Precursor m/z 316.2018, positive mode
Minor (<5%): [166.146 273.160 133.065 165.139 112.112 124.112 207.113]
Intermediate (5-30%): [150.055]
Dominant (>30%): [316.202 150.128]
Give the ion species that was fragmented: [M+H]+. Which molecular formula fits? C18H25N3O2. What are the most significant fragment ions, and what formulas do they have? 273.160 C16H21N2O2+; 166.146 C10H18N2+; 150.128 C10H16N+; 150.055 C8H8NO2+. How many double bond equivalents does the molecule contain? 8. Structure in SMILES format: CCOc1ccc(C(=O)N2CC(N3CC4CCCC4C3)C2)cn1. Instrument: Orbitrap ID-X. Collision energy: 20% (normalized).
